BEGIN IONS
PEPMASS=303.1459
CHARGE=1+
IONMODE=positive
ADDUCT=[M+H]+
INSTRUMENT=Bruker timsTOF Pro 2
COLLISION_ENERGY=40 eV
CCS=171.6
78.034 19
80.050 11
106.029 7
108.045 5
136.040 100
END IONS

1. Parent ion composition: C15H19N4O3+
2. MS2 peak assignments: 136.040 C7H6NO2+, 108.045 C6H6NO+, 106.029 C6H4NO+, 80.050 C5H6N+, 78.034 C5H4N+
3. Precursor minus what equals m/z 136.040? C8H13N3O
4. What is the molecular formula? C15H18N4O3
5. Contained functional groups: amide; methoxy; pyridine; piperidine
6. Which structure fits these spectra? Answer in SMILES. COc1ncccc1C(=O)N1CCC(c2nc(C)no2)CC1
